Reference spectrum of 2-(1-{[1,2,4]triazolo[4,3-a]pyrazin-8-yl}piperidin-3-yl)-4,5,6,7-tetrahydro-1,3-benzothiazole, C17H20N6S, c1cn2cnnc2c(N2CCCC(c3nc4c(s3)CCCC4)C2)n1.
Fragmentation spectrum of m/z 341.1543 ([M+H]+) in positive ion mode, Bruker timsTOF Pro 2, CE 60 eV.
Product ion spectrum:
109.0529;20%
112.0218;16%
121.0512;33%
144.0843;40%
148.0626;23%
150.0375;29%
166.0704;14%
178.0678;17%
190.0709;100%
191.0760;55%
192.0831;56%
206.0996;58%
